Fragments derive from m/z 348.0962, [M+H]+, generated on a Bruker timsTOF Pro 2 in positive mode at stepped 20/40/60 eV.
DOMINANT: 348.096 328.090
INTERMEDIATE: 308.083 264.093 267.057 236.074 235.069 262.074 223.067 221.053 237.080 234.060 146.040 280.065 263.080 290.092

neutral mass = 347.0882
precursor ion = C17H13F3N3O2+
fragments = 328.090 C17H12F2N3O2+; 308.083 C17H11FN3O2+; 290.092 C17H12N3O2+; 267.057 C15H8FN2O2+; 264.093 C16H11FN3+; 263.080 C16H11N2O2+; 236.074 C15H9FN2+; 146.040 C9H5FN+
neutral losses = FH (hydrogen fluoride) to 328.090
formula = C17H12F3N3O2
rdbe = 12
groups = carboxylic acid; benzene ring; pyridine; pyrazole; aryl fluoride
smiles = Cn1cc(C=Cc2cc(C(=O)O)c3ccc(F)cc3n2)c(C(F)F)n1
name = 2-{2-[3-(difluoromethyl)-1-methyl-1H-pyrazol-4-yl]ethenyl}-7-fluoroquinoline-4-carboxylic acid
